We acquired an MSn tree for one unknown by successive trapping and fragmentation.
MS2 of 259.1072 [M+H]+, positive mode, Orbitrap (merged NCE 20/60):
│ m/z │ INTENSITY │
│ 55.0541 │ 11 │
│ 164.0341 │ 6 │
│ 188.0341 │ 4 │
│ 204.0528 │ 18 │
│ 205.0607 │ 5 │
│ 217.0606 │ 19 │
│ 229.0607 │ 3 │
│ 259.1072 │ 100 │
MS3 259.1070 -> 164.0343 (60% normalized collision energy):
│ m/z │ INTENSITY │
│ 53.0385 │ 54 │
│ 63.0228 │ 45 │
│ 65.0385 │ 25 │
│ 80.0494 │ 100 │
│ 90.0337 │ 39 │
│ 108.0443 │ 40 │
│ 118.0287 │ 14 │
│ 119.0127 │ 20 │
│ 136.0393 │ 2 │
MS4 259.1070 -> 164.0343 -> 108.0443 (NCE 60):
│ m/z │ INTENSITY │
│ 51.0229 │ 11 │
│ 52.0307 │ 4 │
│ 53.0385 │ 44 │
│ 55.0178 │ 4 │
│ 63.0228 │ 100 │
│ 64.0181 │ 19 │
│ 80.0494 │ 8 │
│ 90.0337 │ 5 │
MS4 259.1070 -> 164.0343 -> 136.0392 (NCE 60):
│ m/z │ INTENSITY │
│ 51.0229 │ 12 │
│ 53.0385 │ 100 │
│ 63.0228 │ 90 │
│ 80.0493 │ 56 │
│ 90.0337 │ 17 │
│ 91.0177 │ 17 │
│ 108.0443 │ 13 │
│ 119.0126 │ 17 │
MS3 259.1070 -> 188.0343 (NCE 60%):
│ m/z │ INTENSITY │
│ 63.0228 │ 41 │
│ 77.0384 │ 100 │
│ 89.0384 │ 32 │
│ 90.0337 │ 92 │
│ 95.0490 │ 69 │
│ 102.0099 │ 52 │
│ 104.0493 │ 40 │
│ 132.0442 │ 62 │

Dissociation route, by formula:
C14H15N2O3+ -(C4H9N)-> C10H6NO3+
1. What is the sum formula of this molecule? C14H14N2O3
2. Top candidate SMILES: O=C(O)c1ccc2c(=O)n3c(nc2c1)CCCCC3
